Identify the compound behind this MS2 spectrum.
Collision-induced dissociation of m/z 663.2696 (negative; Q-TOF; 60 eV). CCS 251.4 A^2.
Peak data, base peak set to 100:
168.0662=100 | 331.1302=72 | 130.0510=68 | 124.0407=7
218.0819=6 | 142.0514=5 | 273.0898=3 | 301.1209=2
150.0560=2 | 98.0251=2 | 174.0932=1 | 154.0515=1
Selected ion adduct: [2M-H]-
Which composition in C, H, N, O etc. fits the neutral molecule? C17H20N2O5
Any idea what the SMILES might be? Cc1ccc(N2CC(C(=O)N3CCOC(C(=O)O)C3)CC2=O)cc1
